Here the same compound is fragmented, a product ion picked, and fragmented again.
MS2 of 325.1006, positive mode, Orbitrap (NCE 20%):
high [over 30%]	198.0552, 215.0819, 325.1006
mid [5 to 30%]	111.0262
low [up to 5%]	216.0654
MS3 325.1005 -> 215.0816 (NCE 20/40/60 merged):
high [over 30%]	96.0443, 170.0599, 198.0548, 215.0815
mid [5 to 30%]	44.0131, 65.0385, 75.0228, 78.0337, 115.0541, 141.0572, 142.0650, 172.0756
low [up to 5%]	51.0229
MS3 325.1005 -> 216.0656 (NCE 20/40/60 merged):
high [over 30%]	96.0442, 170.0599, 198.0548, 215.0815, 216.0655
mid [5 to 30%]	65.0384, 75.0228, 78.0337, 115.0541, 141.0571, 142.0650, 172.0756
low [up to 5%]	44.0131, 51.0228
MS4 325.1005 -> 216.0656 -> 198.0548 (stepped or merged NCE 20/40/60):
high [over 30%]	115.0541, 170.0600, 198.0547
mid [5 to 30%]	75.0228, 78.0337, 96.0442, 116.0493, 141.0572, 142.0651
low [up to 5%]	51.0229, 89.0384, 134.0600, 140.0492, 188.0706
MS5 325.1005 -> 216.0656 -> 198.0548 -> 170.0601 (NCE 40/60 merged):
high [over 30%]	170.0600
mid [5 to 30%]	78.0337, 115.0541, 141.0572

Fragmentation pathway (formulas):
C18H17N2O2S+ -(C6H6S)-> C12H11N2O2+
Q: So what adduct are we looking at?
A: [M+H]+
Q: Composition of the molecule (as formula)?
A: C18H16N2O2S
Q: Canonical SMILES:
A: O=C(NCCc1cccs1)c1cccc(Oc2ccccn2)c1
